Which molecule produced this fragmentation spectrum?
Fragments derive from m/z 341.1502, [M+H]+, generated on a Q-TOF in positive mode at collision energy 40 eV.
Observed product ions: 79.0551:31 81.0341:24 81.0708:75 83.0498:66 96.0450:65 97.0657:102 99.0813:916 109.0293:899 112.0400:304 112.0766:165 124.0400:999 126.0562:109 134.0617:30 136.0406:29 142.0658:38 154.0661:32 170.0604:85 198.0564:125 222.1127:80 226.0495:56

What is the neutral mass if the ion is [M+H]+? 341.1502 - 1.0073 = 340.1429 Da.
10 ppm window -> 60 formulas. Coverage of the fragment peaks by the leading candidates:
C19H20N2O4 +1.8 ppm, 99%
C9H18F2N8O4 +3.0 ppm, 98%
C13H21N6O3P +4.8 ppm, 97%
Coverage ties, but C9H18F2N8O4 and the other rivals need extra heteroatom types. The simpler C19H20N2O4 is right (+1.8 ppm; RDBE 11).
The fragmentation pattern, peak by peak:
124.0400 C6H6NO2+, loss of C13H15NO2
112.0766 C6H10NO+, loss of C13H11NO3
112.0400 C5H6NO2+, loss of C14H15NO2
109.0293 C6H5O2+, loss of C13H16N2O2
99.0813 C6H11O+, loss of C13H10N2O3
Formula C19H20N2O4 - structure CC(NC(=O)c1occc1COc1cccc(C#N)c1)C1CCCO1.
